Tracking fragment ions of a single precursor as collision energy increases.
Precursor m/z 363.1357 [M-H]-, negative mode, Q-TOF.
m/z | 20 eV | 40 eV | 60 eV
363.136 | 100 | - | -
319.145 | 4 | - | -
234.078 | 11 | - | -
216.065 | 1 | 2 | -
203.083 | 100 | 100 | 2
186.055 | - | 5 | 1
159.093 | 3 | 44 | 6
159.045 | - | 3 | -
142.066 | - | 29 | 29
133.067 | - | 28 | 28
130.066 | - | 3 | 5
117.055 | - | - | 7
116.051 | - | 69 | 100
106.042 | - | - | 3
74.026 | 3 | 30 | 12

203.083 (C11H11N2O2-) rules the low-energy spectrum, and 116.051 (C8H6N-) rules the high-energy one.
Q: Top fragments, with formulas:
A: 234.078 C12H12NO4-, 203.083 C11H11N2O2-, 159.093 C10H11N2-, 142.066 C10H8N-, 133.067 C9H9O-, 116.051 C8H6N-, 74.026 C2H4NO2-
Q: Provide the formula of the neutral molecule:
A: C21H20N2O4
Q: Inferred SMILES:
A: O=C(O)C(Cc1c[nH]c2ccccc12)NC(=O)C1CCOc2ccccc21
